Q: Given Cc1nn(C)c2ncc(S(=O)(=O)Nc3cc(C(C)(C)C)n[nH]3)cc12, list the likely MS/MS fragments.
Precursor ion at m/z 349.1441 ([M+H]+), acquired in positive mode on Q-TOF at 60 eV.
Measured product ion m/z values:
x = [80.0506, 84.0567, 94.0661, 96.0567, 107.0613, 108.0819, 119.0613, 124.0877, 132.0565, 134.0719, 138.1035, 146.0724, 147.0792, 148.0877, 200.0942, 212.0806]
intensity = [72, 85, 187, 128, 46, 186, 53, 1000, 43, 39, 114, 321, 161, 110, 194, 58]
